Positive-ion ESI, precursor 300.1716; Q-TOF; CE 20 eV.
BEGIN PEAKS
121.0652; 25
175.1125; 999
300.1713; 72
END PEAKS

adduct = [M+H]+
formula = C17H21N3O2
fragments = 175.1125 C12H15O+
smiles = COc1ccc(C2(C(=O)NCc3cc[nH]n3)CCCC2)cc1
